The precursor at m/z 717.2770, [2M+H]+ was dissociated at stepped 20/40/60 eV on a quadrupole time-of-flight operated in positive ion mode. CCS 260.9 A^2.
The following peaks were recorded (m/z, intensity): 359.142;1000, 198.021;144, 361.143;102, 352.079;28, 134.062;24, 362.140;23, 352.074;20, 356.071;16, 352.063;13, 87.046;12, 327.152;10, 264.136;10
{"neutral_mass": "358.1351", "formula": "C19H22N2O3S", "smiles": "CNS(=O)(=O)c1ccc(C(=O)N2CC(C(C)C)c3ccccc32)cc1"}
